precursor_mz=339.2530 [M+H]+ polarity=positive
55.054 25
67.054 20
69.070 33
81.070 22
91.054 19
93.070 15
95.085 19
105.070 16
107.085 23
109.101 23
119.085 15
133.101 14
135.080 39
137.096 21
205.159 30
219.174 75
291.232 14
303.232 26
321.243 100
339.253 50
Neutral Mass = 338.2457
Candidate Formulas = C20H34O4 (0.0 ppm), C15H35ClN4O2 (+2.6 ppm), C14H35N4O3P (+3.1 ppm), C21H35FS (+4.1 ppm); 10 CHNOPSFCl formulas within 5 ppm
Formula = C20H34O4
Fragments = 321.243 C20H33O3+, 219.174 C15H23O+, 205.159 C14H21O+, 135.080 C9H11O+, 69.070 C5H9+
Neutral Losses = H2O (water) to 321.243
Diagnostic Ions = 69.070 = prenyl cation
Smiles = C(O)C(O)C(C)(O)CCC1C(C)=CC(=O)C2C(C)(C)CCCC12C
Instrument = Orbitrap ID-X, MSn scans merged into one pseudo-MS2
Collision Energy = NCE 20/30/40/60 merged
